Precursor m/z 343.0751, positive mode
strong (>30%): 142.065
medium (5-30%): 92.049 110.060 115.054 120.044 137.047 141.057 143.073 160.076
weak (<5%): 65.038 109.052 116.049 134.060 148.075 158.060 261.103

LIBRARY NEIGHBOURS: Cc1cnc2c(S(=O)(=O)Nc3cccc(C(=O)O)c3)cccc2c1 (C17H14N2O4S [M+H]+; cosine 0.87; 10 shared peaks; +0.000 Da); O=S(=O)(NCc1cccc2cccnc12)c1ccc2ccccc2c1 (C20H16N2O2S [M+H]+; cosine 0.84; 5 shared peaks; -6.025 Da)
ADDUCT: [M+H]+
FORMULA: C17H14N2O4S
RDBE: 12
SMILES: n1cccc2cc(C)cc(S(=O)(=O)Nc3cccc(C(=O)O)c3)c12
INSTRUMENT: Orbitrap ID-X
COLLISION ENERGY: NCE 60
